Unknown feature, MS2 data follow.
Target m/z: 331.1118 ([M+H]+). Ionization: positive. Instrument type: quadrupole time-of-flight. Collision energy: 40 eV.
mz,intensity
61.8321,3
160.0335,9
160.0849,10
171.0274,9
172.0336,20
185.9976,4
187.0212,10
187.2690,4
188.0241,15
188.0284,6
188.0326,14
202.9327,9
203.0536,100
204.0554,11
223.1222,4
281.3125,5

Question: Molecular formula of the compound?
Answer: C17H18N2O3S
Question: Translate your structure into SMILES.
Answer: COc1ccc(-c2ccc(CNC(=O)C3CCC(=O)N3)s2)cc1
